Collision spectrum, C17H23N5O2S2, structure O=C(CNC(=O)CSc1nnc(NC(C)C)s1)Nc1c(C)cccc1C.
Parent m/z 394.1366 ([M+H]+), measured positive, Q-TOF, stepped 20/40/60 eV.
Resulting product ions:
98.0352, 14; 102.0377, 11; 112.0875, 5; 140.0824, 24; 174.0159, 5 [C5H8N3S2+]; 216.0266, 100 [C7H10N3OS2+]; 218.0228, 11; 245.0527, 6 [C8H13N4OS2+]; 273.0480, 15; 394.1367, 12 [C17H24N5O2S2+]
Collision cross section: 188.7
